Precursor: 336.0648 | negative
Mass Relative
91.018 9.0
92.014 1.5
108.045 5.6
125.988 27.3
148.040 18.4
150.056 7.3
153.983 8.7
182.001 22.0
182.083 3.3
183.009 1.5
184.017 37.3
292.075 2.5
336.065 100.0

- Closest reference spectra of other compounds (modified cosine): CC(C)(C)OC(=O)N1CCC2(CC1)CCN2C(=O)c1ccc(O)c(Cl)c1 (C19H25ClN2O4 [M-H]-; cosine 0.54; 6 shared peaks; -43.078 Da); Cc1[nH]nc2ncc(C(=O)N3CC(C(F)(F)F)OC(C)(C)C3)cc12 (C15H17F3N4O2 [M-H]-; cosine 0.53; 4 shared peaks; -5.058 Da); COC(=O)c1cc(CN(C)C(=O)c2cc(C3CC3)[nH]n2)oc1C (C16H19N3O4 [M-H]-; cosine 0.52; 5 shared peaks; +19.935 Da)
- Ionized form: [M-H]-
- Deduce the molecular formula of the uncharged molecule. C16H16ClNO5
- Precursor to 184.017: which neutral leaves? C8H8O3
- Please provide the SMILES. COC(=O)c1cc(CN(C)C(=O)c2ccc(O)c(Cl)c2)oc1C
- MS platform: Bruker timsTOF Pro 2
- Which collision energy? stepped 20/40/60 eV
- CCS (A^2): 186.7
